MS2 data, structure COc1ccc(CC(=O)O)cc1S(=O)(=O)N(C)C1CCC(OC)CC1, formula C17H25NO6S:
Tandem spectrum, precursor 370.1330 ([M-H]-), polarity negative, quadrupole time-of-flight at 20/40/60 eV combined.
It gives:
105.035:13[C7H5O-] 168.996:25[C7H5O3S-] 311.120:100[C15H21NO4S-] 326.147:5[C16H24NO4S-]
Ion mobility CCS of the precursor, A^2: 195.3
